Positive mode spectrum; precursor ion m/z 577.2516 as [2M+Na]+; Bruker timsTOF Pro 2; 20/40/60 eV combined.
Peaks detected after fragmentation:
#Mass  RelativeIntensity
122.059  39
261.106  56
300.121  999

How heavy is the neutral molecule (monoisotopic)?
277.1314
Assigned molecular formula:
C15H19NO4
Top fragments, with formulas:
300.121 C15H19NNaO4+, 122.059 C5H9NNaO+
Which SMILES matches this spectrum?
CCOc1ccc(CC(=O)N2CCC(C(=O)O)C2)cc1
